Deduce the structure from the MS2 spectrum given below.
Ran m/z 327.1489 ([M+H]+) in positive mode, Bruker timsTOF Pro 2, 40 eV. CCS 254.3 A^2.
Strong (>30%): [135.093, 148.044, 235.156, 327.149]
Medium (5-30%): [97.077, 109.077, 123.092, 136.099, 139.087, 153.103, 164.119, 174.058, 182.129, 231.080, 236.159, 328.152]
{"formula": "C14H22N4O3S", "smiles": "Cc1cc(C)n(C2CN(CC(=O)NC3CCS(=O)(=O)C3)C2)n1", "name": "2-[3-(3,5-dimethyl-1H-pyrazol-1-yl)azetidin-1-yl]-N-(1,1-dioxo-1lambda6-thiolan-3-yl)acetamide"}
